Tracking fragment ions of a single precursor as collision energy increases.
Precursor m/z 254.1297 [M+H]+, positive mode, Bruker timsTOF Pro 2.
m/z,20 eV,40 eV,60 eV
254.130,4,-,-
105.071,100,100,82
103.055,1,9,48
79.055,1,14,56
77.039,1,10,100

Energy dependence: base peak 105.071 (C8H9+) at low CE -> 77.039 (C6H5+) at high CE.
FORMULA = C15H15N3O
SMILES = C(=C)(C)c1nc(C#N)c(NCc2ccc(C)cc2)o1
